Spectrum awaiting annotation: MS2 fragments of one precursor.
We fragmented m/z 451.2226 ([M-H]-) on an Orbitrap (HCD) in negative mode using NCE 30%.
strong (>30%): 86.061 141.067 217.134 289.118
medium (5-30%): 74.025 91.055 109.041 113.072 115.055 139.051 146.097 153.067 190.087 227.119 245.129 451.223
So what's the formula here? C26H32N2O5. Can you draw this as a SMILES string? CCOC(=O)C(CCc1ccccc1)NC(C)C(=O)N(CC(=O)O)C1Cc2ccccc2C1. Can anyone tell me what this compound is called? Delapril.
